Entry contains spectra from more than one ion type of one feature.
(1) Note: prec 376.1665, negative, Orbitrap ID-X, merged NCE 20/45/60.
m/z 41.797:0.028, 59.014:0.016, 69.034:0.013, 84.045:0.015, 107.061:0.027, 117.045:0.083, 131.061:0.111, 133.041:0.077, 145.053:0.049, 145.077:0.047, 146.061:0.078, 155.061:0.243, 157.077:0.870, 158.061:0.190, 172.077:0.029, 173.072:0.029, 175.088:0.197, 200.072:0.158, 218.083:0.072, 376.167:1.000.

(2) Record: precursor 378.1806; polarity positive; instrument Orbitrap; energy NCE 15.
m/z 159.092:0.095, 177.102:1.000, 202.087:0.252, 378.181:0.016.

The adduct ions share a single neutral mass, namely 377.1738 from 376.1665 as [M-H]-, 377.1733 from 378.1806 as [M+H]+.
FORMULA	C22H23N3O3
FRAGMENTS	from the [M+H]+ precursor, 202.087 C12H12NO2+, 177.102 C10H13N2O+, 159.092 C10H11N2+
SMILES	O=C1Cc2cc(CCCC(=O)Nc3ccccc3N3CCCC3=O)ccc2N1
